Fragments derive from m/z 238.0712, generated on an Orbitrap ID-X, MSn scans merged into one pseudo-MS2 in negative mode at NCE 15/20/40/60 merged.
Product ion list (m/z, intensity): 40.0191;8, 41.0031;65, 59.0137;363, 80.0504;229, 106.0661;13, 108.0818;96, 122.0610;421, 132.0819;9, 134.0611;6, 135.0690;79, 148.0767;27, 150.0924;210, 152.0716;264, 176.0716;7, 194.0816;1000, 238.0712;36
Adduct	[M-H]-
Formula	C11H13NO5
Precursor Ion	C11H12NO5-
Diagnostic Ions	59.0137 = acetate or sugar cross-ring ion
Class	Organooxygen compounds / Carbonyl compounds
Smiles	CC(=O)c1[nH]cc(CCC(=O)O)c1CC(=O)O
Name	3-[5-acetyl-4-(carboxymethyl)-1H-pyrrol-3-yl]propanoic acid
